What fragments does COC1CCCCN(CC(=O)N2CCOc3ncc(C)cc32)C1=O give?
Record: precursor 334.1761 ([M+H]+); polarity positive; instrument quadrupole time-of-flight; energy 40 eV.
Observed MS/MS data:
mass/charge: 92.0503, 96.0815, 98.0972, 123.0922, 128.1079, 133.0764, 151.0875, 156.1031, 184.0975
int: 2, 8, 27, 4, 39, 3, 100, 7, 7
annotation: C6H6N+, C6H10N+, C6H12N+, C7H11N2+, C7H14NO+, C8H9N2+, C8H11N2O+, C8H14NO2+, C9H14NO3+
